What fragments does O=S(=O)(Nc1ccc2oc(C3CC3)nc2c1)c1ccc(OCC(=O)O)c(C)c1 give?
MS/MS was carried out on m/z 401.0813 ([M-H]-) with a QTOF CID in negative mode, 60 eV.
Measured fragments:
# intense, > 30 %
106.0429 [C7H6O-]; 122.0374 [C7H6O2-]
# moderate, 5–30 %
171.0564 [C10H7N2O-]; 172.0646
# faint, ≤ 5 %
105.0228; 170.0045 [C7H6O3S-]; 209.0730
CCS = 189.6
